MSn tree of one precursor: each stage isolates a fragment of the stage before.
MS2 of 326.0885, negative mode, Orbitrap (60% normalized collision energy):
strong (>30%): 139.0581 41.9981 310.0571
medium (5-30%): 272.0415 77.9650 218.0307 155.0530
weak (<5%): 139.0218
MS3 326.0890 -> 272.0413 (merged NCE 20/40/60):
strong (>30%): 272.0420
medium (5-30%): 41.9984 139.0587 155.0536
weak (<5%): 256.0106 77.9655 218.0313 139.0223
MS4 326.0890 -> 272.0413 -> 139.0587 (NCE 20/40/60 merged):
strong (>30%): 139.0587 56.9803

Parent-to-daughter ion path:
C15H20NO3S2- -(C4H6)-> C11H14NO3S2- -(C3H3NO3S)-> C8H11S-
1. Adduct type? [M-H]-
2. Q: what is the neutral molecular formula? C15H21NO3S2
3. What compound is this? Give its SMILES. CC(C)(C)c1ccc(S(=O)(=O)NC(=O)C2CC=CCC2)s1
